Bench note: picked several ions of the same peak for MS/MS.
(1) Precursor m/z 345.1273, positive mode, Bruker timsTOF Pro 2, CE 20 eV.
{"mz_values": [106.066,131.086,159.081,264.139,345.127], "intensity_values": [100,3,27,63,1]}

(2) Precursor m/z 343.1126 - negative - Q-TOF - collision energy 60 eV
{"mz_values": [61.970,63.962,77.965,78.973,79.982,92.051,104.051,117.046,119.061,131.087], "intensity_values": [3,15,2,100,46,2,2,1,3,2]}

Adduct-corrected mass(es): 344.1200 from 345.1273 as [M+H]+, 344.1199 from 343.1126 as [M-H]-.
Formula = C18H20N2O3S
Fragments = from the [M+H]+ precursor, 264.139 C18H18NO+, 159.081 C11H11O+, 106.066 C7H8N+
Smiles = Cc1cccc(C2CC2C(=O)Nc2ccc(CS(N)(=O)=O)cc2)c1
